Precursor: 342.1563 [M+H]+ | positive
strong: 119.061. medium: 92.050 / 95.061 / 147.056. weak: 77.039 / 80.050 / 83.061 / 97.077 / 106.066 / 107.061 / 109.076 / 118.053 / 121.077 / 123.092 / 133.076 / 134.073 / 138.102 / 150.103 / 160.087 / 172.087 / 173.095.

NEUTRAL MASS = 341.1488
FORMULA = C17H19N5O3
FRAGMENTS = 147.056 C8H7N2O+, 119.061 C7H7N2+, 92.050 C6H6N+
SMILES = C1(NC(=O)Cn2c(=O)[nH]c3ccccc32)CCOC1c1ccnn1C
INSTRUMENT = Bruker timsTOF Pro 2
COLLISION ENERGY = 60 eV
CCS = 179.3
